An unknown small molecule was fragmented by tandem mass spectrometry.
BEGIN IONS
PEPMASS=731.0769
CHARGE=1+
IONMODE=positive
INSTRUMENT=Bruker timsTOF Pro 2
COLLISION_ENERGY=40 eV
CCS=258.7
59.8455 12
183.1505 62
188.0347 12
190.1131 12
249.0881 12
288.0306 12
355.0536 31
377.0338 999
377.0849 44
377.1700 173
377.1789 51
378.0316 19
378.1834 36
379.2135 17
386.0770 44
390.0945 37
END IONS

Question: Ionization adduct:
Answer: [2M+Na]+
Question: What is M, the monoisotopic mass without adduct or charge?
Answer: 354.0441
Question: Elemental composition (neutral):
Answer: C15H15ClN2O4S
Question: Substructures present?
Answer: amide; methoxy; aniline nitrogen; sulfonamide; benzene ring; aryl chloride
Question: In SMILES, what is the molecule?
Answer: COc1ccc(S(=O)(=O)Nc2ccc(C(N)=O)c(Cl)c2)c(C)c1
